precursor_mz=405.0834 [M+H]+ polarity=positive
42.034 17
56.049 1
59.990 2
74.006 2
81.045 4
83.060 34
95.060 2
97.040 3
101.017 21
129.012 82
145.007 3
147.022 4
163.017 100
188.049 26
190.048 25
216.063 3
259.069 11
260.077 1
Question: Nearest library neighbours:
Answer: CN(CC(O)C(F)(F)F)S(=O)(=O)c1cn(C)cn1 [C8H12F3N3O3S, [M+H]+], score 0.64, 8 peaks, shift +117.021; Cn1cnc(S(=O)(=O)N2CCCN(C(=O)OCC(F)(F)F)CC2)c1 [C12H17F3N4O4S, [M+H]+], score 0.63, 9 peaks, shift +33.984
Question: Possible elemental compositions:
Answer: C13H23ClF5O2PS (-0.9 ppm), C15H15F3N4O4S (-1.2 ppm), C8H18ClF4N6O4P (+2.3 ppm), C14H13N8O5P (+3.6 ppm); 126 CHNOPSFCl formulas within 5 ppm
Question: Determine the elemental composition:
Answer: C15H15F3N4O4S
Question: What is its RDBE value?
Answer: 9
Question: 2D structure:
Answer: Cn1cnc(S(=O)(=O)NC2CCN(c3cccc(OC(F)(F)F)c3)C2=O)c1
Question: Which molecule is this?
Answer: 1-methyl-N-{2-oxo-1-[3-(trifluoromethoxy)phenyl]pyrrolidin-3-yl}-1H-imidazole-4-sulfonamide
Question: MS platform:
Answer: Orbitrap ID-X
Question: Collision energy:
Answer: NCE 45
